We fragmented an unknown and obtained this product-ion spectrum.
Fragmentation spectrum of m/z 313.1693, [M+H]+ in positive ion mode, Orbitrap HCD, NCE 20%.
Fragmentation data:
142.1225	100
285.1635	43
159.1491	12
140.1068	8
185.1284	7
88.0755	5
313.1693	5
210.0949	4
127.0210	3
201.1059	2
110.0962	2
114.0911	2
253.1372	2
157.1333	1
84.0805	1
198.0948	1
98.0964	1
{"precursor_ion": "C14H25N4O2S+", "fragments": "159.1491 C8H19N2O+, 142.1225 C8H16NO+, 140.1068 C8H14NO+", "formula": "C14H24N4O2S", "smiles": "CCCc1nnsc1C(=O)NC1CCN(CCOC)CC1"}
